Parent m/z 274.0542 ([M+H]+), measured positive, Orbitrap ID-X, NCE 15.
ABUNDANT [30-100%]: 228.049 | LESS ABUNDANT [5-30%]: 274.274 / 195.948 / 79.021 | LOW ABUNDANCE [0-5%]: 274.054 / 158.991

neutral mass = 273.0471
formula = C11H12FNO4S
fragments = 228.049 C10H11FNO2S+, 158.991 C6H4FO2S+
